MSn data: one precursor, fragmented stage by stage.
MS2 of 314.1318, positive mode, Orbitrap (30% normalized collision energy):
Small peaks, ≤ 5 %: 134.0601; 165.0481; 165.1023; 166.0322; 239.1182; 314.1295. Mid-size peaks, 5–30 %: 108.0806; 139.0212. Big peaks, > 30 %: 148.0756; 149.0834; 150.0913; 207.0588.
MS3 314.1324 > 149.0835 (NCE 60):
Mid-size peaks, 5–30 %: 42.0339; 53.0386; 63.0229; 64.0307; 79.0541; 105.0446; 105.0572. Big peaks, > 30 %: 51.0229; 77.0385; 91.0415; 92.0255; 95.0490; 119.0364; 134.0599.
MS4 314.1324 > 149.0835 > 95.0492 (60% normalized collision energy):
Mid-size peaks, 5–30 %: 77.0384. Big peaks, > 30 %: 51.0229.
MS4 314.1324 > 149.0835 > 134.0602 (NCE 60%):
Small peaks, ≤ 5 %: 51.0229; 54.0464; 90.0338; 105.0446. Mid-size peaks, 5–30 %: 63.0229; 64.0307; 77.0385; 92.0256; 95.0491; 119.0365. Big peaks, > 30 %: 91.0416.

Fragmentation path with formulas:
C17H20N3OS+ -(C8H9N2S)-> C9H11NO+ -(C3H4N)-> C6H7O+
C17H20N3OS+ -(C8H9N2S)-> C9H11NO+ -(CH3)-> C8H8NO+
- So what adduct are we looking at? [M+H]+
- what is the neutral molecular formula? C17H19N3OS
- Suggested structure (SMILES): COc1ccc(C(C)=NNC(=S)Nc2cccc(C)c2)cc1
- Name: (2E)-2-[1-(4-methoxyphenyl)ethylidene]-N-(3-methylphenyl)hydrazinecarbothioamide
